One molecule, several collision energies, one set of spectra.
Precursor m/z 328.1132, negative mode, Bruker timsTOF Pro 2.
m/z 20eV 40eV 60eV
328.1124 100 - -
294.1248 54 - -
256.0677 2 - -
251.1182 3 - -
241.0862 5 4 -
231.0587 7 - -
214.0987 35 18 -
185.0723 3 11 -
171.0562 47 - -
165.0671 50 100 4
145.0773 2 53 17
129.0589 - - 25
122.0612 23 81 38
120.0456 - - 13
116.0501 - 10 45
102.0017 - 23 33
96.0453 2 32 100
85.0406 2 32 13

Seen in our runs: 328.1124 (C17H18N3O2S-) tops the low-energy scan, 96.0453 (C5H6NO-) tops the high-energy scan.
What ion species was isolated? [M-H]-
Fragment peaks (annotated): 294.1248 C17H16N3O2-, 214.0987 C12H12N3O-, 185.0723 C11H9N2O-, 171.0562 C10H7N2O-, 165.0671 C8H9N2O2-, 145.0773 C9H9N2-, 129.0589 C9H7N-, 122.0612 C7H8NO-
What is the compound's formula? C17H19N3O2S
Connectivity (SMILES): CC12CCC(=O)N1C(C(=O)NCc1cc3ccccc3[nH]1)CS2
Name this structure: N-[(1H-indol-2-yl)methyl]-7a-methyl-5-oxo-hexahydropyrrolo[2,1-b][1,3]thiazole-3-carboxamide
